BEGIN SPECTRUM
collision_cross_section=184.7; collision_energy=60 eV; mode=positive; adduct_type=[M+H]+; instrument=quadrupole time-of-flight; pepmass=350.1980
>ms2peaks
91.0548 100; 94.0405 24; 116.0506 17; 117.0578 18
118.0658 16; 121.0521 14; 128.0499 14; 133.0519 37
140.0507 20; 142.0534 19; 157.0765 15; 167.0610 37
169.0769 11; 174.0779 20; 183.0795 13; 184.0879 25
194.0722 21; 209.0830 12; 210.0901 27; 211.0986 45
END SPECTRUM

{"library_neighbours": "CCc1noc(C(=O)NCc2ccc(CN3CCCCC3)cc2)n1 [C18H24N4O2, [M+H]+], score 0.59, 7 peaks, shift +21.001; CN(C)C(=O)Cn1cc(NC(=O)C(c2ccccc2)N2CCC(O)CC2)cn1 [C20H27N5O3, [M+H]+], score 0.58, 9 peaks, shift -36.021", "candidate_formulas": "C20H23N5O (+1.3 ppm), C19H28ClN3O (-3.9 ppm), C17H33ClNO2P (-8.6 ppm), C20H28FNOS (+9.0 ppm); 30 CHNOPSFCl formulas within 10 ppm", "formula": "C20H23N5O", "smiles": "CC1(C)COC(c2ccccc2)CN1c1nccn2c(C3CC3)nnc12", "name": "4-{3-cyclopropyl-[1,2,4]triazolo[4,3-a]pyrazin-8-yl}-5,5-dimethyl-2-phenylmorpholine"}
